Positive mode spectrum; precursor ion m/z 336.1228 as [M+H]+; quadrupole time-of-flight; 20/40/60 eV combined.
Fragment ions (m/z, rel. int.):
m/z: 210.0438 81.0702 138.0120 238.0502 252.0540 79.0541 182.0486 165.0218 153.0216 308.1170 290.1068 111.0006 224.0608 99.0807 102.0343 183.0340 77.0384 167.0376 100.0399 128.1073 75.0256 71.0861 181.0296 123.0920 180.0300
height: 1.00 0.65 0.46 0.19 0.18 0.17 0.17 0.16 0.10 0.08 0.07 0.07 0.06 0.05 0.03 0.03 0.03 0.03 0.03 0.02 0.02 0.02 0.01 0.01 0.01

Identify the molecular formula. C15H18ClN5O2. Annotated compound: 2-[5-(4-chlorophenyl)-2H-1,2,3,4-tetrazol-2-yl]-N-(5,5-dimethyloxolan-3-yl)acetamide. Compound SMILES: CC1(C)CC(NC(=O)Cn2nnc(-c3ccc(Cl)cc3)n2)CO1.
